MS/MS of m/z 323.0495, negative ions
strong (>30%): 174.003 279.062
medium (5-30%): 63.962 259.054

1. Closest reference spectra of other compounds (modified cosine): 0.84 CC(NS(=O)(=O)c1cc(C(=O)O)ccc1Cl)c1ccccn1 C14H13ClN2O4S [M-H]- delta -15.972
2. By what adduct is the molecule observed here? [M-H]-
3. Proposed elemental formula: C14H13FN2O4S
4. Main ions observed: 279.062 C13H12FN2O2S-, 259.054 C13H11N2O2S-, 174.003 C6H5FNO2S-
5. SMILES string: CC(NS(=O)(=O)c1ccc(F)c(C(=O)O)c1)c1ccccn1
6. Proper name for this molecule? 2-fluoro-5-{[1-(pyridin-2-yl)ethyl]sulfamoyl}benzoic acid
7. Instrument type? Bruker timsTOF Pro 2
8. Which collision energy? 20/40/60 eV combined
9. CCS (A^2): 165.8
